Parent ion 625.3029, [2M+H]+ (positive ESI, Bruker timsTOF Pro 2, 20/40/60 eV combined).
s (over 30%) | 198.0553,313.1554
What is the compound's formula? C18H20N2O3
Can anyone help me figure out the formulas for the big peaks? 313.1554 C18H21N2O3+, 198.0553 C12H8NO2+
Annotated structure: CCOC1CCN(C(=O)c2ccc(Oc3cccnc3)cc2)C1
